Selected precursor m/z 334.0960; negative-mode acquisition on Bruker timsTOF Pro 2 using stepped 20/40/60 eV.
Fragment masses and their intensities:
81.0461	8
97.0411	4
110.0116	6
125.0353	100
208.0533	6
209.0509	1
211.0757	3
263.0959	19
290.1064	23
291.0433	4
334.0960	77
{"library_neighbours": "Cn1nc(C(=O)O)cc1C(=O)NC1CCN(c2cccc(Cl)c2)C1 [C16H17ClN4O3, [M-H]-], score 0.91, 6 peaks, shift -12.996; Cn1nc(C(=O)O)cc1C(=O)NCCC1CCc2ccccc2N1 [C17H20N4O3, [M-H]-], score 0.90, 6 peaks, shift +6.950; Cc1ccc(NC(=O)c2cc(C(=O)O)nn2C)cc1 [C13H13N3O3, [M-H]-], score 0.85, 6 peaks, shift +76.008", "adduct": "[M-H]-", "candidate_formulas": "C16H18ClN3O3 (-1.2 ppm), C22H13N3O (-7.7 ppm), C8H23Cl2N7OS (-8.7 ppm); 71 CHNOPSFCl formulas within 10 ppm", "formula": "C16H18ClN3O3", "fragments": "290.1064 C15H17ClN3O-, 125.0353 C5H5N2O2-, 81.0461 C4H5N2-", "neutral_losses": "CO2 (carbon dioxide) to 290.1064", "smiles": "OC(=O)c1cc(C(=O)NC(c2ccc(Cl)cc2)C(C)C)n(C)n1"}
